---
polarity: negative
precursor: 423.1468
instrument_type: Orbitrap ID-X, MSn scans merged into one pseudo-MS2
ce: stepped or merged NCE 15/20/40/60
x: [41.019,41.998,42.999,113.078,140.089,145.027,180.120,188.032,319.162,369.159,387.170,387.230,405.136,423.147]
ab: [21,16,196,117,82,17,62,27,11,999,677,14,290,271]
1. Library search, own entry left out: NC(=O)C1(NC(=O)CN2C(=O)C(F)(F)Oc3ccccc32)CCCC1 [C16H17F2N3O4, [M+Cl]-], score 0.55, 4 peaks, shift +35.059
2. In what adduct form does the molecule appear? [M+Cl]-
3. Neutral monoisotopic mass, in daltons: 388.1781
4. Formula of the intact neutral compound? C17H24BF3N2O4
5. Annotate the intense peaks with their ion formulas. 387.170 C17H23BF3N2O4-; 369.159 C17H21BF3N2O3-; 42.999 BO2-
6. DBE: 6
7. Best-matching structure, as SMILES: CC(C)CC(NC(=O)C(C)(C)NC(=O)c1ccccc1C(F)(F)F)B(O)O
